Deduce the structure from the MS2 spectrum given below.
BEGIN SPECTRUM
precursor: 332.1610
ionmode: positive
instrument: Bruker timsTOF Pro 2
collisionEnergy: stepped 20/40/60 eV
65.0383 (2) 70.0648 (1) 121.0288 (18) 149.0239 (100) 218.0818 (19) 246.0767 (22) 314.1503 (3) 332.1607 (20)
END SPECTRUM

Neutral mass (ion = [M+H]+): 332.1610 - 1.0073 = 331.1537 Da.
43 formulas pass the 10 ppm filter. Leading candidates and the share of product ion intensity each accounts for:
C10H21N9O2S -0.5 ppm, 100%
C17H21N3O4 +1.6 ppm, 100%
C14H22FN3O5 -1.9 ppm, 100%
C12H22ClN7O2 +4.1 ppm, 100%
Rather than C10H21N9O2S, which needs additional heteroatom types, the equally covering C17H21N3O4 is selected (+1.6 ppm, RDBE 9).
How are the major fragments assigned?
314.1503 C17H20N3O3+, loss of water (H2O)
246.0767 C13H12NO4+, loss of C4H10N2
218.0818 C12H12NO3+, loss of C5H10N2O
149.0239 C8H5O3+, loss of C9H17N3O
121.0288 C7H5O2+, loss of C10H17N3O2
Substructure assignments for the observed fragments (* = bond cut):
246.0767 *C(=O)C1CCCN1C(=O)c1ccc2c(c1)OCO2
218.0818 *C1CCCN1C(=O)c1ccc2c(c1)OCO2
149.0239 *C(=O)c1ccc2c(c1)OCO2
121.0288 *c1ccc2c(c1)OCO2
Answer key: 1-(1,3-dioxaindane-5-carbonyl)-N-(pyrrolidin-3-yl)pyrrolidine-2-carboxamide (C17H21N3O4); SMILES O=C(NC1CCNC1)C1CCCN1C(=O)c1ccc2c(c1)OCO2
